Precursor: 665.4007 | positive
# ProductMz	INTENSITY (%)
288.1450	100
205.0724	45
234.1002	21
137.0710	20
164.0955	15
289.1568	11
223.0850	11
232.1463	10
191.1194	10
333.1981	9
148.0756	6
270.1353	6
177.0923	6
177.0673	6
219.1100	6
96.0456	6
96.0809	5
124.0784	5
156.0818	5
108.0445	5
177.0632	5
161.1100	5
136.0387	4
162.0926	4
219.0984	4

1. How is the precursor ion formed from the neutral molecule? [2M+H]+
2. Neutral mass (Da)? 332.1961
3. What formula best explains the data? C16H24N6O2
4. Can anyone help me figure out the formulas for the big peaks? 288.1450 C14H18N5O2+; 270.1353 C14H16N5O+; 234.1002 C10H12N5O2+; 205.0724 C9H9N4O2+; 137.0710 C7H9N2O+; 108.0445 C6H6NO+; 96.0809 C6H10N+; 96.0456 C5H6NO+
5. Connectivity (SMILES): Cc1cc(Cn2nnc(C(=O)NCC(C3CC3)N(C)C)c2C)on1
6. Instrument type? Bruker timsTOF Pro 2
7. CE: 60 eV
8. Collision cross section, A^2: 250.9
